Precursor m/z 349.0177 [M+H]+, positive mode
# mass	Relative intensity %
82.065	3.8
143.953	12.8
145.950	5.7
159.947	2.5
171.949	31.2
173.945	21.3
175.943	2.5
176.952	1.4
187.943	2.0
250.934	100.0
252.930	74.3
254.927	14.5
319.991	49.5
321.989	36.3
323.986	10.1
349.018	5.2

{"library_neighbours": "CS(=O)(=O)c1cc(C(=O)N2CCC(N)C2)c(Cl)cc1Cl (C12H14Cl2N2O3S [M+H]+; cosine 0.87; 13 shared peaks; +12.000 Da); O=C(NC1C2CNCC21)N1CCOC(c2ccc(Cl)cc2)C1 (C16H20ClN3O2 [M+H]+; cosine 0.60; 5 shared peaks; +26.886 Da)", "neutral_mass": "348.0102", "formula": "C13H14Cl2N2O3S", "rdbe": "7", "smiles": "C12CNCC1C2NC(=O)c1cc(S(C)(=O)=O)c(Cl)cc1Cl", "instrument": "Bruker timsTOF Pro 2", "collision_energy": "stepped 20/40/60 eV", "ccs": "172.1"}
